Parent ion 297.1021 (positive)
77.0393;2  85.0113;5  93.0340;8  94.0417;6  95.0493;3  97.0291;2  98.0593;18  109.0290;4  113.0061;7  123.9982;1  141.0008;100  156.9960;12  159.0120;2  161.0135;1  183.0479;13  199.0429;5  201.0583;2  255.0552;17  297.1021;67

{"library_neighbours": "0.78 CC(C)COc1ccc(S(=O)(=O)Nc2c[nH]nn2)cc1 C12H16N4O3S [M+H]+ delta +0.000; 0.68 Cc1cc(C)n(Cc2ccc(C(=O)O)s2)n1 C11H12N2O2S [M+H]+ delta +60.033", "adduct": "[M+H]+", "neutral_mass": "296.0943", "candidate_formulas": "C12H16N4O3S (+1.7 ppm), C17H13FN2O2 (-4.3 ppm), C11H18ClF5O (-6.1 ppm), C10H13FN8S (-6.6 ppm), C12H16F4N2S (-7.5 ppm); 42 CHNOPSFCl formulas within 10 ppm", "formula": "C12H16N4O3S", "fragments": "255.0552 C9H11N4O3S+; 199.0429 C9H11O3S+; 183.0479 C9H11O2S+; 156.9960 C6H5O3S+; 141.0008 C6H5O2S+; 113.0061 C5H5OS+; 95.0493 C6H7O+; 93.0340 C6H5O+", "neutral_losses": "C3H6 (propene) to 255.0552", "smiles": "Cc1nn[nH]c1NS(=O)(=O)c1ccc(OC(C)C)cc1", "instrument": "Bruker timsTOF Pro 2", "collision_energy": "stepped 20/40/60 eV", "ccs": "174.9"}
